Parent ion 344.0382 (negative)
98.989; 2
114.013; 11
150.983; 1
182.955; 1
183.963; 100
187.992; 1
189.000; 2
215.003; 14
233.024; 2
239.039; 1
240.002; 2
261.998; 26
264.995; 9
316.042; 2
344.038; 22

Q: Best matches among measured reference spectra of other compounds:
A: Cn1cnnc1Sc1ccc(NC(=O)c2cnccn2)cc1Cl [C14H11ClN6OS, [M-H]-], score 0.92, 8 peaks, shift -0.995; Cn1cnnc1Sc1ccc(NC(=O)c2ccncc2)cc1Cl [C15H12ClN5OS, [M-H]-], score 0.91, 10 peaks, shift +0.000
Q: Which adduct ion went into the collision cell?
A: [M-H]-
Q: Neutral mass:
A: 345.0451
Q: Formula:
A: C15H12ClN5OS
Q: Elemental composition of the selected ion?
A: C15H11ClN5OS-
Q: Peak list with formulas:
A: 215.003 C9H3N4OS-; 183.963 C7H3ClNOS-; 114.013 C3H4N3S-
Q: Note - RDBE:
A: 12
Q: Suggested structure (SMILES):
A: Cn1cnnc1Sc1ccc(NC(=O)c2ccccn2)cc1Cl
Q: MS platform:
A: Bruker timsTOF Pro 2
Q: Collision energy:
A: 40 eV
Q: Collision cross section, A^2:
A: 182.4
